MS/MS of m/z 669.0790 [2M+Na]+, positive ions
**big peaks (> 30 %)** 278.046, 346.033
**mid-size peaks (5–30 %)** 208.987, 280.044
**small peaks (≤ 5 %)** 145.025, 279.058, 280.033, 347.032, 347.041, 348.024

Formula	C12H12F3NO4S
Smiles	O=C(O)C1CCCN1S(=O)(=O)c1ccccc1C(F)(F)F
Instrument	Bruker timsTOF Pro 2
Collision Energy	60 eV
Ccs	229.4
